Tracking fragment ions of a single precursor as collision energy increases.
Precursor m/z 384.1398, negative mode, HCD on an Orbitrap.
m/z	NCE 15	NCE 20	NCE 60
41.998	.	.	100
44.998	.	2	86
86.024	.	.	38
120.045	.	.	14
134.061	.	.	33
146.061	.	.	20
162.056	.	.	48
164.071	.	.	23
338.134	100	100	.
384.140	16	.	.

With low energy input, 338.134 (C15H20N3O6-) is the prominent product ion; with high energy input, 41.998 (CNO-) is.
Ion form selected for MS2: [M+HCOO]-
Product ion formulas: 338.134 C15H20N3O6-, 164.071 C9H10NO2-, 162.056 C9H8NO2-, 146.061 C9H8NO-, 134.061 C8H8NO-, 86.024 C3H4NO2-, 41.998 CNO-
What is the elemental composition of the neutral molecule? C15H21N3O6
In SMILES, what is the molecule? O=C(NCCO)c1cc(C(=O)NCCO)cc(C(=O)NCCO)c1
